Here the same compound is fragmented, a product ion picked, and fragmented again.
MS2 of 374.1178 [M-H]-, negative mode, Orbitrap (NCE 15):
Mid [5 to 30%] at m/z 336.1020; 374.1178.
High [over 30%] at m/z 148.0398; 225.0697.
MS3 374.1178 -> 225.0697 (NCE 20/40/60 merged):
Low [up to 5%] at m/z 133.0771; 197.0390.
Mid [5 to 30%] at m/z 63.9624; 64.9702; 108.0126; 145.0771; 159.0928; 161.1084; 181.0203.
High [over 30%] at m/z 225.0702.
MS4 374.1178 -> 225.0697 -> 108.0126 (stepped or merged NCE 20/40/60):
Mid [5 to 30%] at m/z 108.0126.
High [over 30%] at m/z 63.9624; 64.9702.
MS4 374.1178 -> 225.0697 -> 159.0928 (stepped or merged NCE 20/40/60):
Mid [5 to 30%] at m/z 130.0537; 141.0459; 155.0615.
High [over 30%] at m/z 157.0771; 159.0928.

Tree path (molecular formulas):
C18H20N3O4S- -(C8H7NO2)-> C10H13N2O2S- -(C8H7N)-> C2H6NO2S-
C18H20N3O4S- -(C8H7NO2)-> C10H13N2O2S- -(H2O2S)-> C10H11N2-
1. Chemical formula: C18H21N3O4S
2. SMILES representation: CCNS(=O)(=O)c1ccc2c(c1)N(C(=O)Cc1ccc(OC)cn1)CC2
